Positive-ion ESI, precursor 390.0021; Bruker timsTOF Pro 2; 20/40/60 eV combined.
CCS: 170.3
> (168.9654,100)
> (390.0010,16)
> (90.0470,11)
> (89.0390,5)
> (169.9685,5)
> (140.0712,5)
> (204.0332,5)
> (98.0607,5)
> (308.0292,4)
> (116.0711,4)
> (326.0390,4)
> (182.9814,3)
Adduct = [M+H]+
Formula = C14H16BrNO5S
Smiles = O=C(O)C1CCN(C(=O)CS(=O)(=O)Cc2cccc(Br)c2)C1
